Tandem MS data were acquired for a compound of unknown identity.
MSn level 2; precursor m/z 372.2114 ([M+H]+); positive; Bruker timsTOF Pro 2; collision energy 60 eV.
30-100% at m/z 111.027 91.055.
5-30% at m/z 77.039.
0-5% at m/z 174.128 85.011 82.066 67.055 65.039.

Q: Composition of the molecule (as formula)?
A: C21H29N3OS
Q: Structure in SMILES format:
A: Cc1ccsc1CNC(=O)CN(C)CC1CCN(Cc2ccccc2)C1
